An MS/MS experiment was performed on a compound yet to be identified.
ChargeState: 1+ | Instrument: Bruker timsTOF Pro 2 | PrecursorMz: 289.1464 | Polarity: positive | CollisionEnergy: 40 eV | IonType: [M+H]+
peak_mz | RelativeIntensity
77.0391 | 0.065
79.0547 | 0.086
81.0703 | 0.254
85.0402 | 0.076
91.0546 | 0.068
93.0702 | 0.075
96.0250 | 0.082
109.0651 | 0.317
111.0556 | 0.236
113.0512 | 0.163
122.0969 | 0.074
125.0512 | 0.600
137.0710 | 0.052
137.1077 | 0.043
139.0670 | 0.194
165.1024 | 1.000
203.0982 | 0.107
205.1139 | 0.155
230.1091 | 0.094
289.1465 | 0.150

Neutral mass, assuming [M+H]+: 289.1464 - 1.0073 = 288.1391 Da.
There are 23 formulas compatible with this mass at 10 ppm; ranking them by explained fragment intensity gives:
C15H17FN4O +1.7 ppm, 100%
C12H18F2N4O2 -2.3 ppm, 90%
C13H22FN2O2P -4.1 ppm, 90%
C14H22ClFN2O -4.7 ppm, 90%
Fragments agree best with C15H17FN4O, which has 9 rings plus double bonds and a +1.7 ppm error.
Top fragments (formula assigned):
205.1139 C12H14FN2+, loss of C3H4N2O
203.0982 C12H12FN2+, loss of C3H6N2O
165.1024 C9H13N2O+, loss of C6H5FN2
139.0670 C7H8FN2+, loss of C8H10N2O
125.0512 C6H6FN2+, loss of C9H12N2O
113.0512 C5H6FN2+, loss of C10H12N2O
111.0556 C5H7N2O+, loss of C10H11FN2
81.0703 C6H9+, loss of C9H9FN4O
79.0547 C6H7+, loss of C9H11FN4O
Pieces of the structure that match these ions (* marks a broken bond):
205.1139 *C12CCCC1CN(c1ncccc1F)C2
203.0982 *C12CCCC1CN(c1ncccc1F)C2
139.0670 *CN(C*)c1ncccc1F
113.0512 *N(*)c1ncccc1F
Matched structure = 2-[(3aR,6aR)-3a-(5-methyl-1,3,4-oxadiazol-2-yl)-octahydrocyclopenta[c]pyrrol-2-yl]-3-fluoropyridine, C15H17FN4O, Cc1nnc(C23CCCC2CN(c2ncccc2F)C3)o1
